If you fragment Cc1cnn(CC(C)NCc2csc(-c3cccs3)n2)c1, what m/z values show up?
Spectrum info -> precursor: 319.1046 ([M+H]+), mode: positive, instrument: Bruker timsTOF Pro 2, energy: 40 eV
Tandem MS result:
dominant: m/z 179.994 [C8H6NS2+]
intermediate: m/z 70.995 / 110.007 / 181.990
minor: m/z 152.983 / 208.025 [C10H10NS2+]
